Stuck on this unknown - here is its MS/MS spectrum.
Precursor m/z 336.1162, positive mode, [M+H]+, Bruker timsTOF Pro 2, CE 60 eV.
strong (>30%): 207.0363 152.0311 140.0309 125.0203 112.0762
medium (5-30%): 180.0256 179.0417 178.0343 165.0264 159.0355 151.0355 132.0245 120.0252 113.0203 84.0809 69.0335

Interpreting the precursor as [M+H]+ gives M = 336.1162 - 1.0073, i.e. 335.1089 Da.
Elemental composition C16H15F2N3O3 (+2.3 ppm, RDBE 10), picked from 68 formulas within 10 ppm.
Candidate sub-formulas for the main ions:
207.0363 C10H5F2N2O+, loss of C6H11NO2
179.0417 C9H5F2N2+, loss of C7H11NO3
178.0343 C9H4F2N2+, loss of C7H12NO3
159.0355 C9H4FN2+, loss of C7H12FNO3
113.0203 C6H3F2+, loss of C10H13N3O3
112.0762 C6H10NO+, loss of C10H6F2N2O2
84.0809 C5H10N+, loss of C11H6F2N2O3
69.0335 C4H5O+, loss of C12H11F2N3O2
Fragmentation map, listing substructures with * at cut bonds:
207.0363 *C(=O)c1cnn(-c2ccc(F)cc2F)c1
179.0417 *c1cnn(-c2ccc(F)cc2F)c1
178.0343 *c1cnn(-c2ccc(F)cc2F)c1
113.0203 *c1ccc(F)cc1F
Solution: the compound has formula C16H15F2N3O3 and SMILES O=C(OCCN1CCCC1=O)c1cnn(-c2ccc(F)cc2F)c1.
